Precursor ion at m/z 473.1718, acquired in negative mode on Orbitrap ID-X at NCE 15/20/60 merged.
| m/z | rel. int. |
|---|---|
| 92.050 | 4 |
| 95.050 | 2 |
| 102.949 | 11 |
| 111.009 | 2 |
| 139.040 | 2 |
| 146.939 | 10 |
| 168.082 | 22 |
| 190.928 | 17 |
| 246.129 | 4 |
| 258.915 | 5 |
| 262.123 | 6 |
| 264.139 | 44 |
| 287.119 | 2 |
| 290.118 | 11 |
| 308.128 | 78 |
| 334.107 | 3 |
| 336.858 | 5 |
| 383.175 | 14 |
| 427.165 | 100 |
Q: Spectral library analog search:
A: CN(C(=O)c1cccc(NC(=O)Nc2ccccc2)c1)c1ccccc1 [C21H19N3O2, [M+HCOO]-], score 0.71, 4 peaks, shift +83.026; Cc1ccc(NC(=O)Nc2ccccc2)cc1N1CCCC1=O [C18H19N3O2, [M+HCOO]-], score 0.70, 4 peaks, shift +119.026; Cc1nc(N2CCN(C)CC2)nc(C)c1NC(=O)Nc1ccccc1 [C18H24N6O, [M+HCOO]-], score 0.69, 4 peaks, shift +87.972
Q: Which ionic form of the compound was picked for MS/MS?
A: [M+HCOO]-
Q: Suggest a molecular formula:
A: C26H24N2O4
Q: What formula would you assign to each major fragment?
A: 427.165 C26H23N2O4-; 383.175 C25H23N2O2-; 308.128 C19H18NO3-; 264.139 C18H18NO-; 168.082 C12H10N-
Q: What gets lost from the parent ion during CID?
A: CH2O2 (formic acid from the adduct) to 427.165
Q: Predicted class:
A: Carbonyl compounds
Q: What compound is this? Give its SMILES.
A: O=C(Nc1ccccc1)Nc1ccc(-c2ccc(C(=O)C3CCCC3C(=O)O)cc2)cc1
